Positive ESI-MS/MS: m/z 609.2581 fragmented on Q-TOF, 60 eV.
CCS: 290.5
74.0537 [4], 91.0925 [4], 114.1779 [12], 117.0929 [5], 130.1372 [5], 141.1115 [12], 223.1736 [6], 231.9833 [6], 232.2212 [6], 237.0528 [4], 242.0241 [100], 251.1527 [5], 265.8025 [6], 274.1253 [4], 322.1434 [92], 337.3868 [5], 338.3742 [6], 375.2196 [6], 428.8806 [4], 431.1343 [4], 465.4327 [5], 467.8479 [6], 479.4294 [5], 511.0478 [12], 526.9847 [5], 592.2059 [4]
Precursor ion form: [2M+Na]+
Which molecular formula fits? C15H17F2N3O
SMILES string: CCn1cc(C(=O)NCC(C)c2ccc(F)c(F)c2)cn1
Compound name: N-[2-(3,4-difluorophenyl)propyl]-1-ethyl-1H-pyrazole-4-carboxamide
